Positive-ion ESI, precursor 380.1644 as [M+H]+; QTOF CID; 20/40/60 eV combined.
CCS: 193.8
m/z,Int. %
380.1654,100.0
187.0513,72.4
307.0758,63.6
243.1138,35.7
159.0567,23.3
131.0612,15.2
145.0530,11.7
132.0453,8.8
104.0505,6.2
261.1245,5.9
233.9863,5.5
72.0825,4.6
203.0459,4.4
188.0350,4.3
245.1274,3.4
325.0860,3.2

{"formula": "C18H25N3O4S", "smiles": "CCN(CC)S(=O)(=O)c1ccc2nc(O)cc(C(=O)NCC(C)C)c2c1"}
